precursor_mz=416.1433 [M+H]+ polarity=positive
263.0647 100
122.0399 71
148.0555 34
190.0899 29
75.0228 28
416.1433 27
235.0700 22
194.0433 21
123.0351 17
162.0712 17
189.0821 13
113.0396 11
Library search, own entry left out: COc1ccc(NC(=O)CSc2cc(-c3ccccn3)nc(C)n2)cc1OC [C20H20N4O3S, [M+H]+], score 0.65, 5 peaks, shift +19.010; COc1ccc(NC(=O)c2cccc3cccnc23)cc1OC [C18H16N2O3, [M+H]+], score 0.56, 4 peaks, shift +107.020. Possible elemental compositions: C21H22FN3O3S (-1.4 ppm), C16H17N9O5 (+1.8 ppm), C18H24Cl2FN5O (+4.4 ppm), C10H25ClF3N7O3S (-4.8 ppm); 81 CHNOPSFCl formulas within 5 ppm. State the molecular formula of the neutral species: C21H22FN3O3S. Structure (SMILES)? COc1ccc(NC(=O)CSC2=NC(C)(C)N=C2c2cccc(F)c2)cc1OC. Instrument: Orbitrap ID-X, MSn scans merged into one pseudo-MS2. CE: NCE 20/30/40/60 merged.
